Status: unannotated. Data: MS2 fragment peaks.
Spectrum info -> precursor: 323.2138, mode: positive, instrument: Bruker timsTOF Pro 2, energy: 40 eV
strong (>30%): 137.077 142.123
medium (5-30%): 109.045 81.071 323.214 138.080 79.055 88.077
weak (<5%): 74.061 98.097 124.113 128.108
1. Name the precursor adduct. [M+H]+
2. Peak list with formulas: 142.123 C8H16NO+; 137.077 C9H10F+; 109.045 C7H6F+
3. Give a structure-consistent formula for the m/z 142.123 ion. C8H16NO+
4. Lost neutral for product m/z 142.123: C10H12FNO
5. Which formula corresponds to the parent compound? C18H27FN2O2
6. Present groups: amide, alcohol, tertiary amine, benzene ring, piperidine, aryl fluoride
7. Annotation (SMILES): CC(C)(C(=O)NCC1CCCCN1CCO)c1ccc(F)cc1
